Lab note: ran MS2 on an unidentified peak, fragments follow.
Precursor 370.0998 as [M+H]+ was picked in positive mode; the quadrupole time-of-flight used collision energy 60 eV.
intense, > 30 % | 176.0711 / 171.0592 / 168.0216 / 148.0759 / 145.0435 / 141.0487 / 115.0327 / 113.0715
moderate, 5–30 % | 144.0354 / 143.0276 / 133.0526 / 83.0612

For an [M+H]+ ion, the uncharged species has mass 370.0998 - 1.0073 = 369.0925 Da.
Formula: C16H20ClN3O3S, +3.1 ppm, RDBE 8 (one of 126 candidates at 10 ppm).
Product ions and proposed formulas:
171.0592 C7H11N2OS+, loss of C9H10ClNO2
168.0216 C8H7ClNO+, loss of C8H14N2O2S
148.0759 C9H10NO+, loss of C7H11ClN2O2S
145.0435 C5H9N2OS+, loss of C11H12ClNO2
115.0327 C4H7N2S+, loss of C12H14ClNO3
Substructures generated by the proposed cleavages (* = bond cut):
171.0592 *C(C)Sc1ncc(CO)n1C
168.0216 *Nc1cc(C)c(Cl)cc1OC
145.0435 *Sc1ncc(CO)n1C
115.0327 *Sc1ncc(*)n1C
Structure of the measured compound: N-(4-chloro-2-methoxy-5-methylphenyl)-2-{[5-(hydroxymethyl)-1-methyl-1H-imidazol-2-yl]sulfanyl}propanamide, C16H20ClN3O3S, COc1cc(Cl)c(C)cc1NC(=O)C(C)Sc1ncc(CO)n1C.
